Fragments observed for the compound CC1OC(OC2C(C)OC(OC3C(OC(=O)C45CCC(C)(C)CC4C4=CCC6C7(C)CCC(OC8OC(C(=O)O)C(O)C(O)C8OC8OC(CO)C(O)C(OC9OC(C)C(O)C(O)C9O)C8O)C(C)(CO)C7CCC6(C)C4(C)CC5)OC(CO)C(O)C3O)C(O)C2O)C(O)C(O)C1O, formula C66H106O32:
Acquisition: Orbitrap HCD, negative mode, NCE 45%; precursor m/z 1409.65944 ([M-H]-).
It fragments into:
71.01356 : 41
85.02910 : 77
99.00846 : 55
101.02438 : 22
113.02422 : 100
